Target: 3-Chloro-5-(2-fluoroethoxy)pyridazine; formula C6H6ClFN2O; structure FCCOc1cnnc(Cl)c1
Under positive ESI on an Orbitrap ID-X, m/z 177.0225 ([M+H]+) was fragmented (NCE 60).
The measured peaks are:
moz = { 40.0181, 44.0129, 47.0290, 62.9629, 68.0128, 131.0003 };
I = { 4, 5, 15, 4, 95, 100 };
assignment = ["", "", "C2H4F+", "", "", "C4H4ClN2O+"]
